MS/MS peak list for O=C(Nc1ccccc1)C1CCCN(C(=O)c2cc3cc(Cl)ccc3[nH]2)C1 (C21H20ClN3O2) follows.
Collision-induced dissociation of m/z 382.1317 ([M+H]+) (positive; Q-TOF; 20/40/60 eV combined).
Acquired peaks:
strong (>30%): 178.006 289.075 205.134
medium (5-30%): 382.133 84.082 150.011 112.077 123.000 231.114 187.124 261.080
